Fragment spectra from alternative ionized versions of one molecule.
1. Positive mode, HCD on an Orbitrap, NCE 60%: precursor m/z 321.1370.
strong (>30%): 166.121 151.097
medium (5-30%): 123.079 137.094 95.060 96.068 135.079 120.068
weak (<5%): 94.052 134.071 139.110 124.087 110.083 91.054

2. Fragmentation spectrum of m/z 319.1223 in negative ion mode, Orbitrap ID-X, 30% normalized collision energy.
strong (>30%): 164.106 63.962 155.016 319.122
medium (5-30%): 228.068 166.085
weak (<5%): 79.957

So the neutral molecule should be 320.1297 from 321.1370 as [M+H]+; 320.1296 from 319.1223 as [M-H]-.
{"formula": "C15H20N4O2S", "fragments": "from the [M-H]- precursor, 228.068 C8H12N4O2S-, 164.106 C8H12N4-, 155.016 C7H7O2S-, 63.962 O2S-", "smiles": "Cc1nc(N(C)C)nc(C)c1NS(=O)(=O)Cc1ccccc1"}
